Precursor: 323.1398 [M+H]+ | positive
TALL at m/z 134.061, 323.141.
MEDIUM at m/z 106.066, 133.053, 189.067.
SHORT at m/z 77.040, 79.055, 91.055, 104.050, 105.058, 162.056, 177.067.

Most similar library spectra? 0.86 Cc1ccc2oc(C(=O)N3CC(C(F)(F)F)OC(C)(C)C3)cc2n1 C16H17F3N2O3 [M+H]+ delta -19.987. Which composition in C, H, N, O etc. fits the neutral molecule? C19H18N2O3. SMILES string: Cc1ccc2oc(C(=O)N3COCCC3c3ccccc3)cc2n1. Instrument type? Bruker timsTOF Pro 2. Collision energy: stepped 20/40/60 eV. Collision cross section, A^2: 180.9.
